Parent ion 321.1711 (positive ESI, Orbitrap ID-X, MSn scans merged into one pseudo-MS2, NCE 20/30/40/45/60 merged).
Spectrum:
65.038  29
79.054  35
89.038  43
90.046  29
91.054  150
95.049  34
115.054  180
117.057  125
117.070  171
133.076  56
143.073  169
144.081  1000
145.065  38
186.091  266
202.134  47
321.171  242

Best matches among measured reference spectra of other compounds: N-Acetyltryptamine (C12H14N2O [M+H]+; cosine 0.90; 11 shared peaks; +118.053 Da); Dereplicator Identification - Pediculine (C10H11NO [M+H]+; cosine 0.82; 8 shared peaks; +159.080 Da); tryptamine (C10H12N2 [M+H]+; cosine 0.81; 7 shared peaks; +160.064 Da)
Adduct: [M+H]+
Give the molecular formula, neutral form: C19H20N4O
What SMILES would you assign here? O=C(NCCc1c[nH]c2ccccc12)c1ncnc2c1CCCC2
Name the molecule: N-[2-(1H-Indol-3-yl)ethyl]-5,6,7,8-tetrahydroquinazoline-4-carboxamide
